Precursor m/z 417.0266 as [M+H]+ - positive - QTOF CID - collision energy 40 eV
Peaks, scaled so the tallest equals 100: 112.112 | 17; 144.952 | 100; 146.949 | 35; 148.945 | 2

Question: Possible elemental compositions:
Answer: C11H17Cl2F3N2O5S (+1.4 ppm), C17H18Cl2N2O2S2 (+1.6 ppm), C8H17ClF3N6O2PS2 (-9.5 ppm); 311 CHNOPSFCl formulas within 10 ppm
Question: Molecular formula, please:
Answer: C17H18Cl2N2O2S2
Question: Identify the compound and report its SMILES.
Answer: C1CC(CCNC(=O)c2sccc2Cl)CCN1C(=O)c1sccc1Cl
